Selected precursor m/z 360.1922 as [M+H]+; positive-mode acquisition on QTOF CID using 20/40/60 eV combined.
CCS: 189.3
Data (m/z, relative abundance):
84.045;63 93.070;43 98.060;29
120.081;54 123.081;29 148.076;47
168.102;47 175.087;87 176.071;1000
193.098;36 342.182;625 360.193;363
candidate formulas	C12H25N9O2S (-0.7 ppm), C19H25N3O4 (+1.2 ppm), C16H29ClF3NO2 (+2.9 ppm), C16H29N3O4S (-8.2 ppm); 49 CHNOPSFCl formulas within 10 ppm
formula	C19H25N3O4
neutral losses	H2O (water) to 342.182
smiles	O=C1CCC(NC(=O)c2cc3c([nH]c2=O)CCCC3)C(C2CCCO2)N1
